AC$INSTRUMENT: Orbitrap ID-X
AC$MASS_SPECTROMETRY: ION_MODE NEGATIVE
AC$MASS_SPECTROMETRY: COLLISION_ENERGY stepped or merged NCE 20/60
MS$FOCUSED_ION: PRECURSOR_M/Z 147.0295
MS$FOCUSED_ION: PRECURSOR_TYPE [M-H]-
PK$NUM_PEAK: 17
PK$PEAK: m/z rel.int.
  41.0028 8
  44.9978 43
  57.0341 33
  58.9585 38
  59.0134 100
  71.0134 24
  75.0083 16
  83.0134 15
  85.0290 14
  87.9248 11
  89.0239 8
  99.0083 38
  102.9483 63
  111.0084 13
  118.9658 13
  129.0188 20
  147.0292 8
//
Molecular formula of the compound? C5H8O5
Anything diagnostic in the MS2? 59.0134 = acetate or sugar cross-ring ion
double_bond_equivalents: 2
Predicted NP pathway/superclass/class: Carbohydrates; Saccharides
Groups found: lactone; alcohol
Proposed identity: D-Ribono-1,4-lactone
SMILES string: O=C1OC(CO)C(O)C1O
Which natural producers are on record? Austrocedrus chilensis
